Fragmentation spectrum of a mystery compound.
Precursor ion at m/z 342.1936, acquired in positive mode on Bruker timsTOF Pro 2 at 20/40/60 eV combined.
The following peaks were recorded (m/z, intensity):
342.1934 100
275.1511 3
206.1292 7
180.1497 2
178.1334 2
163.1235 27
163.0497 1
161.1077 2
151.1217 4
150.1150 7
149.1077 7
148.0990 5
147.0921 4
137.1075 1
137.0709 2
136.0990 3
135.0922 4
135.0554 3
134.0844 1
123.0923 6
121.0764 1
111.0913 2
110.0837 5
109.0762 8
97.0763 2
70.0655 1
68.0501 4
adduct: [M+H]+
formula: C18H23N5O2
smiles: Cc1nc(C2CCCN(C(=O)c3cc(=O)[nH]c(C4CC4)n3)C2)[nH]c1C
